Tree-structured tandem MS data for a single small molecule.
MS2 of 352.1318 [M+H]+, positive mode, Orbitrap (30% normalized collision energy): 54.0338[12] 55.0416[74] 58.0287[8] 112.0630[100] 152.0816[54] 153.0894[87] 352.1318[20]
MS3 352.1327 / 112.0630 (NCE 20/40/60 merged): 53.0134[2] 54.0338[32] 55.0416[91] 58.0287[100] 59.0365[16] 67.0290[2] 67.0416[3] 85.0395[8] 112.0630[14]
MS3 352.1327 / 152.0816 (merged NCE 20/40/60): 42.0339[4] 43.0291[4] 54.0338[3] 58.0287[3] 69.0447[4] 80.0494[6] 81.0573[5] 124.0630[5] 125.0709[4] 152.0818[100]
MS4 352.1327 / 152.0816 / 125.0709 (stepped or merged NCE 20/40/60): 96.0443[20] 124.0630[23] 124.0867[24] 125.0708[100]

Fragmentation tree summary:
C16H22N3O4S+, minus C11H14NO3S gives C5H8N2O+
C16H22N3O4S+, minus C9H12O3S gives C7H10N3O+, minus CHN gives C6H9N2O+
Question: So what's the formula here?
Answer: C16H21N3O4S
Question: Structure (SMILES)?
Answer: CCOc1ccc(S(=O)(=O)N2CCOc3c2c(C)nn3C)cc1C
